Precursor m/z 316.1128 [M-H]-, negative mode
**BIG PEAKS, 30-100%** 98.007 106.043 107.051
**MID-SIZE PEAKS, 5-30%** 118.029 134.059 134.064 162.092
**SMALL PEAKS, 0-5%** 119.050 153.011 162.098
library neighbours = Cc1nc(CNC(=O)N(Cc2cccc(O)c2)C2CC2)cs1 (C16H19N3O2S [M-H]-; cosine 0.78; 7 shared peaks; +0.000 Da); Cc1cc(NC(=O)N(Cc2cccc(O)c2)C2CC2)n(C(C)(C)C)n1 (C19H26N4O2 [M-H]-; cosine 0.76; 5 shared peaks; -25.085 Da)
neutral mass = 317.1198
formula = C16H19N3O2S
fragments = 162.092 C10H12NO-; 134.059 C8H8NO-; 119.050 C8H7O-; 118.029 C7H4NO-; 107.051 C7H7O-; 98.007 C4H4NS-
name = 1-cyclopropyl-1-[(3-hydroxyphenyl)methyl]-3-[(4-methyl-1,3-thiazol-2-yl)methyl]urea
smiles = Cc1csc(CNC(=O)N(Cc2cccc(O)c2)C2CC2)n1
instrument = Bruker timsTOF Pro 2
collision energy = 40 eV
ccs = 178.2
